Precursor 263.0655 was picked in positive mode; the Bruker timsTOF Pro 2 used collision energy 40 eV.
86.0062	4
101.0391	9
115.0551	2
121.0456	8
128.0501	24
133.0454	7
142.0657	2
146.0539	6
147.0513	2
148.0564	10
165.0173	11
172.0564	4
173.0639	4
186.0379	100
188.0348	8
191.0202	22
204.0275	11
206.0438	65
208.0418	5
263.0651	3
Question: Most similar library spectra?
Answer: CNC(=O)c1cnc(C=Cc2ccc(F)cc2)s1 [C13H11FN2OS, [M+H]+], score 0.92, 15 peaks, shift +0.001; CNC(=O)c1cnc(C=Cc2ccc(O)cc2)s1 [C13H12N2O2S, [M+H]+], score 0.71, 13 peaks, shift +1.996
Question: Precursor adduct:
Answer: [M+H]+
Question: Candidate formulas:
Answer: C9H14ClF3O3 (-0.5 ppm), C13H11FN2OS (+2.3 ppm), C10H9F3N2O3 (+6.5 ppm), C8H11F5N2S (+7.3 ppm), C9H17ClF2O2S (-9.0 ppm); 37 CHNOPSFCl formulas within 10 ppm
Question: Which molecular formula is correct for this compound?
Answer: C13H11FN2OS
Question: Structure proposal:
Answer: c1(C=Cc2ncc(C(=O)NC)s2)ccccc1F
